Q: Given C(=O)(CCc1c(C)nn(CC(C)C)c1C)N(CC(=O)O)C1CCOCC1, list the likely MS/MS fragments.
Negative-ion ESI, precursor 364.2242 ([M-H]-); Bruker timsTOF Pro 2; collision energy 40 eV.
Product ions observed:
strong (>30%): 158.082
medium (5-30%): 72.045 156.103 205.135 236.176
weak (<5%): 95.060 108.081
Collision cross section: 204.2
